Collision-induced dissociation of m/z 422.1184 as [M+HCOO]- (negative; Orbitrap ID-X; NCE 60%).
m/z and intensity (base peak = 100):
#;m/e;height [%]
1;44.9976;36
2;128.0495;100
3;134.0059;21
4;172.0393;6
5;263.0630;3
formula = C21H19N3O2S
smiles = s1c(C(=O)c2cn(CC(=O)NC(C)C)c3ccccc23)cc2cccnc12
